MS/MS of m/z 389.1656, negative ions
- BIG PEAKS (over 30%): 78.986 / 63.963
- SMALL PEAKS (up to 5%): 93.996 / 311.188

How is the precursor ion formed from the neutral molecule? [M-H]-. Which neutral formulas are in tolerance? C19H26N4O3S (+0.8 ppm), C16H24F6N2O2 (-3.4 ppm), C22H22N4O3 (+9.4 ppm); 106 CHNOPSFCl formulas within 10 ppm. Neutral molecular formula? C19H26N4O3S. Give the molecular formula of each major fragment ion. 93.996 CH4NO2S-; 78.986 CH3O2S-; 63.963 O2S-. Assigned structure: CC(C)c1ccc(CNC(=O)C2c3cnn(C)c3CCN2S(C)(=O)=O)cc1. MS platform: Bruker timsTOF Pro 2. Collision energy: 40 eV. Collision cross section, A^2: 204.6.
